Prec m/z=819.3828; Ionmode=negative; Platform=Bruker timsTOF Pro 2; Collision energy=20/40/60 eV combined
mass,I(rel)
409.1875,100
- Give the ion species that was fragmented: [2M-H]-
- Anyone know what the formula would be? C22H26N4O4
- Give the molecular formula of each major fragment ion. 409.1875 C22H25N4O4-
